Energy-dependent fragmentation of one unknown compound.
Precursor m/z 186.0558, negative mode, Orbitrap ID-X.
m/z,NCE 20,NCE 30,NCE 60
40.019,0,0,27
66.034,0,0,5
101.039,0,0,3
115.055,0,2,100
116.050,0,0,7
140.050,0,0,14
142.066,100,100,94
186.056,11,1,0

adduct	[M-H]-
fragments	142.066 C10H8N-; 140.050 C10H6N-
formula	C11H9NO2
smiles	O=C(O)c1ccc(-c2ccccc2)[nH]1
